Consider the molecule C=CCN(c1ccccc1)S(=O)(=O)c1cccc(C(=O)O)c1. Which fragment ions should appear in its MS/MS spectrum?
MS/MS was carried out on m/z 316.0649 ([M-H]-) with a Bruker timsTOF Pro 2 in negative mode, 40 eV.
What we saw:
S >30%: 132.0820. M 5-30%: 92.0509,139.9941. W <5%: 63.9636.
